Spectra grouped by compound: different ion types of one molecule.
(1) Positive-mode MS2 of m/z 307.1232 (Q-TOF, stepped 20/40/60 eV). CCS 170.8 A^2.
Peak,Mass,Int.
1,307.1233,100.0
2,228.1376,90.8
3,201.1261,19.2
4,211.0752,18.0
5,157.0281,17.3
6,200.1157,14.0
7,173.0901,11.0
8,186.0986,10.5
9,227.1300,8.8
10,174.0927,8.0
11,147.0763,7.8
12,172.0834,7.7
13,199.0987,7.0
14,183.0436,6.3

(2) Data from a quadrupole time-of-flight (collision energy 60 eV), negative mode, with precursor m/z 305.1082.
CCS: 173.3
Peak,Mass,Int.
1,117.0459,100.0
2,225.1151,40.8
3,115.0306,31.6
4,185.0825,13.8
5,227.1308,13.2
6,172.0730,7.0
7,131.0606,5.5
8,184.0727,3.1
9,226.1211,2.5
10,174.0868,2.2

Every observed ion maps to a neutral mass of 306.1159 from 307.1232 as [M+H]+, 306.1155 from 305.1082 as [M-H]-.
FORMULA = C14H18N4O2S
FRAGMENTS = from the [M-H]- precursor, 227.1308 C13H15N4-, 225.1151 C13H13N4-, 185.0825 C10H9N4-, 172.0730 C9H8N4-, 117.0459 C7H5N2-
SMILES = CS(=O)(=O)Nc1cccc(-c2nnc3n2CCCCC3)c1
